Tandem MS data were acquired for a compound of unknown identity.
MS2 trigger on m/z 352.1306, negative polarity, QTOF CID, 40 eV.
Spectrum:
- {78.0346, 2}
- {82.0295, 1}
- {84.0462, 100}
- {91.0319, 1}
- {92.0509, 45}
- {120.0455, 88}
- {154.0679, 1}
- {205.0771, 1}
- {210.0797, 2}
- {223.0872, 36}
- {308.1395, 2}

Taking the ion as [M-H]-, the neutral mass is 352.1306 + 1.0073 = 353.1379 Da.
Exam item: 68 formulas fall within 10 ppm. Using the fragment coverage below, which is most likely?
C19H19N3O4 +0.9 ppm, 100%
C12H19N9O2S -1.0 ppm, 100%
C11H23N5O6S +2.8 ppm, 100%
C17H24NO5P -3.8 ppm, 100%
Fragment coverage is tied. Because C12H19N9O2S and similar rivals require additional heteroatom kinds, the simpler C19H19N3O4 is chosen (+0.9 ppm; RDBE 12).
Assign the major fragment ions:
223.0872 C14H11N2O-, loss of C5H7NO3
92.0509 C6H6N-, loss of C13H12N2O4
84.0462 C4H6NO-, loss of C15H12N2O3
Substructures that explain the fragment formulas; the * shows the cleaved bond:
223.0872 *CC(NC(=O)c1cccc(*)n1)c1ccccc1
84.0462 *N1CCCC1=O
The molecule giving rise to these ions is O=C(O)c1cccc(C(=O)NC(CN2CCCC2=O)c2ccccc2)n1 (C19H19N3O4).
Stereo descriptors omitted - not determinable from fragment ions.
